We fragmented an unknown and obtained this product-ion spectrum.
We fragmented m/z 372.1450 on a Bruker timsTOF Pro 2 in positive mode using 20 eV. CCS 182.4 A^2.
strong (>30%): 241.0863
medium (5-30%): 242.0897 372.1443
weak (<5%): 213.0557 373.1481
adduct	[M+H]+
formula	C20H21NO6
smiles	CCOc1ccccc1Oc1ccccc1C(=O)N1CCOC(C(=O)O)C1
